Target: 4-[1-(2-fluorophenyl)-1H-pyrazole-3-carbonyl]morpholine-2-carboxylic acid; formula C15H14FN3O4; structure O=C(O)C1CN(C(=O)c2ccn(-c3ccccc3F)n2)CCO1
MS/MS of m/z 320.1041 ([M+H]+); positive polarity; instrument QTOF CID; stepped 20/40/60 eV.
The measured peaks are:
95.0294 (0.03) C6H4F+
107.0297 (0.03)
114.0338 (0.02)
134.0409 (0.19)
141.0456 (0.04)
160.0443 (0.07) C9H5FN2+
189.0467 (1.00) C10H6FN2O+
207.0570 (0.03)
274.0989 (0.11) C14H13FN3O2+
320.1040 (0.19) C15H15FN3O4+
CCS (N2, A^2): 168.8
